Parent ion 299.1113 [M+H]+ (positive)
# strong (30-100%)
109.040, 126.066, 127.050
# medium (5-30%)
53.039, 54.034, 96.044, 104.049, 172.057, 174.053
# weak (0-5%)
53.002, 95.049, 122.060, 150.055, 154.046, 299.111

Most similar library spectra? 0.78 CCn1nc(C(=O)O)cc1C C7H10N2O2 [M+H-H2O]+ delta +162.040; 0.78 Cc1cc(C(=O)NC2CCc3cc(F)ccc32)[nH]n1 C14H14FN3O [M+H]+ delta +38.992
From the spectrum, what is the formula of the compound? C13H13F3N4O
Q: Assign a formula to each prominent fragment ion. 174.053 C8H7F3N+; 126.066 C5H8N3O+; 109.040 C5H5N2O+
Putative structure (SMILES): Cc1cc(C(=O)NC(C)c2ccc(C(F)(F)F)nc2)n[nH]1
Which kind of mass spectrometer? Orbitrap ID-X, MSn scans merged into one pseudo-MS2
Collision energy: NCE 20/30/40/60 merged
